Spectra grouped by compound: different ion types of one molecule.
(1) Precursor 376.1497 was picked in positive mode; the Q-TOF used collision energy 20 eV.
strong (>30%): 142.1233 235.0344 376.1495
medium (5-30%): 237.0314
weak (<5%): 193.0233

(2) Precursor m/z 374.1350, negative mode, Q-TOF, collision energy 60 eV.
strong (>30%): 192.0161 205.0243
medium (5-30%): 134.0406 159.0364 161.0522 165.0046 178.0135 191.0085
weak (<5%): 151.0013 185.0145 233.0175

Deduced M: 375.1424 from 376.1497 as [M+H]+, 375.1423 from 374.1350 as [M-H]-.
Molecular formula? C19H22FN3O2S. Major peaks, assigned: from the [M+H]+ precursor, 235.0344 C11H8FN2OS+, 142.1233 C8H16NO+. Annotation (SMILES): O=C(CSc1ncc(-c2ccc(F)cc2)[nH]1)N1CCOC2CCCCC21.
